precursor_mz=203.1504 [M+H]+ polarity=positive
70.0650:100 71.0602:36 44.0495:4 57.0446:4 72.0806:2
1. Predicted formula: C8H18N4O2
2. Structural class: Organic acids and derivatives > Carboxylic acids and derivatives > Amino acids, peptides, and analogues
3. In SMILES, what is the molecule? CN=C(NC)NCCCC(N)C(=O)O
4. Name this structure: Symmetric dimethylarginine
5. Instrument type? Orbitrap ID-X
6. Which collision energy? NCE 60%
